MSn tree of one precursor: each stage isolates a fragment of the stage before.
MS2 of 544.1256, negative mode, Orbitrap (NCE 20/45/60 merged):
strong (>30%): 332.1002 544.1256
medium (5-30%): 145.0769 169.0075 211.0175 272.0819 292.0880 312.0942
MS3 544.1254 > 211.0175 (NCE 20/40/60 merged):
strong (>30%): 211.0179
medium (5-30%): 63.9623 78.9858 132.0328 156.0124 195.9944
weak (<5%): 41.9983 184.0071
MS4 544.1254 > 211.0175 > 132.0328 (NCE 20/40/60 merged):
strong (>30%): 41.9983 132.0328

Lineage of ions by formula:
C25H21F3N5O4S- -(C17H14F3N3O)-> C8H7N2O3S- -(CH3O2S)-> C7H4N2O-
ADDUCT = [M-H]-
FORMULA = C25H22F3N5O4S
CLASS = Pyrazolylpyridines
SMILES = Cc1c(-c2ccnn2C)cc(C(=O)NCc2ccc(S(C)(=O)=O)cn2)c(=O)n1-c1cccc(C(F)(F)F)c1
